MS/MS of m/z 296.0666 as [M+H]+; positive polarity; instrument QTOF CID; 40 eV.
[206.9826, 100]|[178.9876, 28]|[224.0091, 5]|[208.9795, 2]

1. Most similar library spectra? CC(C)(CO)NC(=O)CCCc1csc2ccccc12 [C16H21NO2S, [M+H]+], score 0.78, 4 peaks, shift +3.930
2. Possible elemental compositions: C13H11F2N3OS (+0.8 ppm), C12H13ClF3NO2 (+2.1 ppm), C7H14Cl2F3N5 (+5.0 ppm), C15H12ClF2NO (+6.0 ppm), C15H9F4NO (-9.2 ppm); 49 CHNOPSFCl formulas within 10 ppm
3. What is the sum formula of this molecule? C12H13ClF3NO2
4. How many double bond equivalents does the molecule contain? 5
5. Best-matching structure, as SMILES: CC(CCO)NC(=O)c1cc(Cl)cc(C(F)(F)F)c1
